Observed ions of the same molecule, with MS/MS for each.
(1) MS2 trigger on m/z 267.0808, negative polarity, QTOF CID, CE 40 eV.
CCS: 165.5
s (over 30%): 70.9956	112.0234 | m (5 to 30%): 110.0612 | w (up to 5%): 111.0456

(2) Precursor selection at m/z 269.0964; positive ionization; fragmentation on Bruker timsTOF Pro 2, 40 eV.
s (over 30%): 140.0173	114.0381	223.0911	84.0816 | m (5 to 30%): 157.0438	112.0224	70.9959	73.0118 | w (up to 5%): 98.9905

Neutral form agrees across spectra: 268.0881 from 267.0808 as [M-H]-, 268.0891 from 269.0964 as [M+H]+.
- Formula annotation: C12H16N2O3S
- Major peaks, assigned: from the [M-H]- precursor, 112.0234 C5H6NS-; 111.0456 C6H7O2-; 110.0612 C6H8NO-
- 2D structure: Cc1nc(C)c(C(=O)NC2(C(=O)O)CCCC2)s1
- What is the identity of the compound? 1-(2,4-dimethyl-1,3-thiazole-5-amido)cyclopentane-1-carboxylic acid
